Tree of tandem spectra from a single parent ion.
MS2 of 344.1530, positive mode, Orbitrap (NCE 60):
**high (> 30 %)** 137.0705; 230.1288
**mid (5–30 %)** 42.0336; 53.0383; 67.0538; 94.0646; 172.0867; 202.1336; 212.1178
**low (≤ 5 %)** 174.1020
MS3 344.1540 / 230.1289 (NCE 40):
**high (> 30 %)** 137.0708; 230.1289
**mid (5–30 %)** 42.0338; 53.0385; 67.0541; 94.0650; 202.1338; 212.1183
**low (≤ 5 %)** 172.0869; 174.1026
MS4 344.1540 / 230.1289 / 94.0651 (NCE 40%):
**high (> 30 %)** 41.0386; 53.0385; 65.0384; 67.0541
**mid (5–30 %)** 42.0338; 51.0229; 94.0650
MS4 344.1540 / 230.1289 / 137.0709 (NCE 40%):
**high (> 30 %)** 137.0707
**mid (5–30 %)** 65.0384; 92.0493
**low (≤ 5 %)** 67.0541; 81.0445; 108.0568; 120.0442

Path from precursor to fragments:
C17H22N5OS+, minus C4H6N2S gives C13H16N3O+, minus C7H8N2O gives C6H8N+
{"adduct": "[M+H]+", "formula": "C17H21N5OS", "smiles": "Cc1csc(NC(=O)C2CCCN(c3cc4c(nn3)CCC4)C2)n1"}
